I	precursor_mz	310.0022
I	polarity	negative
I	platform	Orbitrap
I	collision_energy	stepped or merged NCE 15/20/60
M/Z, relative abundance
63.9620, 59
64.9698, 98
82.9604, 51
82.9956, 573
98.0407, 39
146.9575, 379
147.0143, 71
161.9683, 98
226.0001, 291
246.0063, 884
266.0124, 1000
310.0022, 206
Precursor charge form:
[M-H]-
Which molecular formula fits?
C10H11F2NO4S2
Structure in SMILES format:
O=C(O)C1CN(S(=O)(=O)c2ccsc2)CCC1(F)F
